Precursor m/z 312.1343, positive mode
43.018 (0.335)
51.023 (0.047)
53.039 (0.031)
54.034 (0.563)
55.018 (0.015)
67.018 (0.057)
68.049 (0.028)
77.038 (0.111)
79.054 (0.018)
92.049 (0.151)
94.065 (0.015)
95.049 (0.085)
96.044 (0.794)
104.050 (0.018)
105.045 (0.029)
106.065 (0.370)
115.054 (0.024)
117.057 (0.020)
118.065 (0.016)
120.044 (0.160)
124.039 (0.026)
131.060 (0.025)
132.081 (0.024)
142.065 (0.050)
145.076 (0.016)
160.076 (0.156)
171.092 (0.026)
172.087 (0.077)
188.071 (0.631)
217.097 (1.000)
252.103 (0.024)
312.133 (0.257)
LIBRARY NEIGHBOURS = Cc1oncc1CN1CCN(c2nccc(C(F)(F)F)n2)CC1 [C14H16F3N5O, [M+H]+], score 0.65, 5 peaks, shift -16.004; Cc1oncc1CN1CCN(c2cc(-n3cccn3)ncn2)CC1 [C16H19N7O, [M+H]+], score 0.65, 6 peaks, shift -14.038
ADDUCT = [M+H]+
CANDIDATE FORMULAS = C17H17N3O3 (+0.1 ppm), C12H18ClN7O (+2.9 ppm), C12H20F3N3OS (-2.9 ppm), C12H26ClN3S2 (+4.4 ppm); 17 CHNOPSFCl formulas within 5 ppm
FORMULA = C17H17N3O3
INSTRUMENT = Orbitrap ID-X, MSn scans merged into one pseudo-MS2
COLLISION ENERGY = merged NCE 15/20/30/40/60
